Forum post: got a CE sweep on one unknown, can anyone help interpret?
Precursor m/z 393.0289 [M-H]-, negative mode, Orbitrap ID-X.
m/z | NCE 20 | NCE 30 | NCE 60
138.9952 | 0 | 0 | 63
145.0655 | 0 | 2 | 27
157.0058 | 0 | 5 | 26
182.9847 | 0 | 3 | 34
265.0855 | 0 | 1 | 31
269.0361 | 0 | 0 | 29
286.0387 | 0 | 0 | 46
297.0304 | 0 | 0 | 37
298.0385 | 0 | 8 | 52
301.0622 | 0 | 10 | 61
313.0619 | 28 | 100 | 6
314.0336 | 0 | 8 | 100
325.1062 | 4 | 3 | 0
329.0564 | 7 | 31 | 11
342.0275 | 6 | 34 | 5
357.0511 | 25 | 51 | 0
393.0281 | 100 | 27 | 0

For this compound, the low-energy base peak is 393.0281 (C19H15Cl2O5-) and the high-energy base peak is 314.0336 (C17H11ClO4-).
fragments	357.0511 C19H14ClO5-, 342.0275 C18H11ClO5-, 329.0564 C18H14ClO4-, 314.0336 C17H11ClO4-, 313.0619 C18H14ClO3-, 301.0622 C17H14ClO3-, 298.0385 C17H11ClO3-, 182.9847 C8H4ClO3-
formula	C19H16Cl2O5
class	Depsides and depsidones
smiles	c1(C)c(Cl)c(O)cc2c1C(=O)Oc1c(C)c(O)c(Cl)c(C(C)=CC)c1O2
name	Ustin II
